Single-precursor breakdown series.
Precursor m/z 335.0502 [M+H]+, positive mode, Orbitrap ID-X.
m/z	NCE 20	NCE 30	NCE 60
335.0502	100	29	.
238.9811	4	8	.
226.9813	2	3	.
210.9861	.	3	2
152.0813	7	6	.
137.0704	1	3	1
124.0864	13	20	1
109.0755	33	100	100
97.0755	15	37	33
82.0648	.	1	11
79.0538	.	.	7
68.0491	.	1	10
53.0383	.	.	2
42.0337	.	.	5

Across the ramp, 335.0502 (C14H16BrN4O+) is the base peak at the low end and 109.0755 (C6H9N2+) at the high end.
Fragment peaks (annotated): 124.0864 C6H10N3+; 109.0755 C6H9N2+; 97.0755 C5H9N2+
Predicted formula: C14H15BrN4O
Connectivity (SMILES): Cc1cc(C)n(CC(=O)NN=Cc2cccc(Br)c2)n1
